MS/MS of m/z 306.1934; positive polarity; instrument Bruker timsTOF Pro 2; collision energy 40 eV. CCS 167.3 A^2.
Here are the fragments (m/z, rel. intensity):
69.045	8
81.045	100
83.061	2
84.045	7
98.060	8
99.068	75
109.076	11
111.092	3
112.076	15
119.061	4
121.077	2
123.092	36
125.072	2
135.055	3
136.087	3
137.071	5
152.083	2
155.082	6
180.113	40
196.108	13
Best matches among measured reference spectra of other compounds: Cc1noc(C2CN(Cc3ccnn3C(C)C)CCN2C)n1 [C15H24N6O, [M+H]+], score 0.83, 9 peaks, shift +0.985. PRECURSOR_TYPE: [M+H]+. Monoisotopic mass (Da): 305.1852. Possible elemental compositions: C12H24FN5O3 (-0.6 ppm), C14H28ClN3O2 (-2.9 ppm), C15H23N5O2 (+3.1 ppm); 11 CHNOPSFCl formulas within 10 ppm. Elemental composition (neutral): C15H23N5O2. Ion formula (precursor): C15H24N5O2+. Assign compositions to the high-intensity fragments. 196.108 C9H14N3O2+, 180.113 C9H14N3O+, 123.092 C7H11N2+, 112.076 C6H10NO+, 81.045 C4H5N2+. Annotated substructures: tertiary amine, morpholine, pyrazole. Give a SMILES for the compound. Cc1noc(C2C(C)OCCN2Cc2ccnn2C(C)C)n1.
